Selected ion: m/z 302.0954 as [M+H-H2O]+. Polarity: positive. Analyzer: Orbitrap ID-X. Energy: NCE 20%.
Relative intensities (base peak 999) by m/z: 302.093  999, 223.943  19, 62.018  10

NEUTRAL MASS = 319.0991
FORMULA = C15H17N3O3S
